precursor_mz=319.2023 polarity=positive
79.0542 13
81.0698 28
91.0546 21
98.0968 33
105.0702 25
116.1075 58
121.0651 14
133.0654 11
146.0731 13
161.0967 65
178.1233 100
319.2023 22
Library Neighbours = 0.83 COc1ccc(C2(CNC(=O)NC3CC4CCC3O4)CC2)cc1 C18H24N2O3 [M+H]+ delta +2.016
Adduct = [M+H]+
Formula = C18H26N2O3
Rdbe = 7
Smiles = COc1ccccc1C1(CNC(=O)NCC2CCCC2O)CC1
Instrument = Bruker timsTOF Pro 2
Collision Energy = 20/40/60 eV combined
Ccs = 174.1
